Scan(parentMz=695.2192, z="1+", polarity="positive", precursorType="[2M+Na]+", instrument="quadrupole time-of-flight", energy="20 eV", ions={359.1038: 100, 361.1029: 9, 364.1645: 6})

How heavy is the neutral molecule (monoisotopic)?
336.1144
Molecular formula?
C16H20N2O4S
Product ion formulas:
359.1038 C16H20N2NaO4S+
